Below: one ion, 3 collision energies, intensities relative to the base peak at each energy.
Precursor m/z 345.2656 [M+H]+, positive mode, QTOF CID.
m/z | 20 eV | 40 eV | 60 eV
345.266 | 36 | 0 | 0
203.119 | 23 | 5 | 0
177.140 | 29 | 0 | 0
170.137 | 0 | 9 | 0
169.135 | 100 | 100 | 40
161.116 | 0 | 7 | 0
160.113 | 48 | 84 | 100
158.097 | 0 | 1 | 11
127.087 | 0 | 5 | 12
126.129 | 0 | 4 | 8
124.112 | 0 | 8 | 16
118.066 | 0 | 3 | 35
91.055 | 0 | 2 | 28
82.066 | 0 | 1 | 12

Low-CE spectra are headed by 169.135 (C9H17N2O+); high-CE spectra are headed by 160.113 (C11H14N+).
FRAGMENTS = 203.119 C12H15N2O+; 177.140 C11H17N2+; 169.135 C9H17N2O+; 160.113 C11H14N+; 158.097 C11H12N+; 127.087 C6H11N2O+; 124.112 C8H14N+; 118.066 C8H8N+
FORMULA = C20H32N4O
NAME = 3-[(1-propylpyrrolidin-3-yl)methyl]-1-{[2-(pyrrolidin-1-yl)phenyl]methyl}urea
SMILES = C1CC(CNC(=O)NCc2ccccc2N2CCCC2)CN1CCC
